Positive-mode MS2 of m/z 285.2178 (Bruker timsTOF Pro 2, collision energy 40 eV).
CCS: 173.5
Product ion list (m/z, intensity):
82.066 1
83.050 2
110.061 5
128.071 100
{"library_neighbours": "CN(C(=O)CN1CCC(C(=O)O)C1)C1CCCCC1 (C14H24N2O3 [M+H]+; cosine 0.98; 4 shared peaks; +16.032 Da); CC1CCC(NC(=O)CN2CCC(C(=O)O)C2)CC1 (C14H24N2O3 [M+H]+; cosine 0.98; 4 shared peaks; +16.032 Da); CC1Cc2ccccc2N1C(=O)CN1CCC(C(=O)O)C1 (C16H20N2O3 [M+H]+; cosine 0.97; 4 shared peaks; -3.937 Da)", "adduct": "[M+H]+", "candidate_formulas": "C15H28N2O3 (+1.9 ppm), C13H25FN6 (-6.9 ppm), C8H25FN8O2 (+7.3 ppm), C15H28F4 (-7.7 ppm)", "formula": "C15H28N2O3", "fragments": "128.071 C6H10NO2+, 110.061 C6H8NO+", "smiles": "CC(C)CN(CC(C)C)C(=O)CN1CCC(C(=O)O)C1"}
